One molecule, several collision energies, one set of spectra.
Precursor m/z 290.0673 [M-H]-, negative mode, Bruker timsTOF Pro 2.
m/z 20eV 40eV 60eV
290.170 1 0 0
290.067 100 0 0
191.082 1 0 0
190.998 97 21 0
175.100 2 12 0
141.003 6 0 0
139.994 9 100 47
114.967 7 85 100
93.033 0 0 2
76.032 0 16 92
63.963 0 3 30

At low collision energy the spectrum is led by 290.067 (C12H14F2NO3S-); at high energy, 114.967 (CHF2O2S-) takes over.
Which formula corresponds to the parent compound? C12H15F2NO3S. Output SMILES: CC(C)(C)NC(=O)c1ccc(S(=O)(=O)C(F)F)cc1. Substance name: N-tert-butyl-4-difluoromethanesulfonylbenzamide.
